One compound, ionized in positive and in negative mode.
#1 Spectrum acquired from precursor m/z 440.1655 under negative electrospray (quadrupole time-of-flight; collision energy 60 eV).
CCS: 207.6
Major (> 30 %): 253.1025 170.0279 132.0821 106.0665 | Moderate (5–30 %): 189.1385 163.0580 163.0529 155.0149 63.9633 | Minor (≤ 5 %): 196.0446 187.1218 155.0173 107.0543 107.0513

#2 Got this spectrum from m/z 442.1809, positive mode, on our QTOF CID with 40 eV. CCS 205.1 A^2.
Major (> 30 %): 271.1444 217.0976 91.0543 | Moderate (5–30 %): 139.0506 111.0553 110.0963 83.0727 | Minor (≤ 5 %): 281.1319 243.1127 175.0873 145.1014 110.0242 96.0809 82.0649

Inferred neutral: 441.1728 from 440.1655 as [M-H]-; 441.1736 from 442.1809 as [M+H]+
Formula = C23H27N3O4S
Fragments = from the [M+H]+ precursor, 271.1444 C16H19N2O2+; 217.0976 C12H13N2O2+; 139.0506 C6H7N2O2+; 91.0543 C7H7+; 83.0727 C5H9N+
Smiles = C1C(=O)N(Cc2ccccc2)C(=O)C1N1CCC(NS(=O)(=O)c2cccc(C)c2)CC1
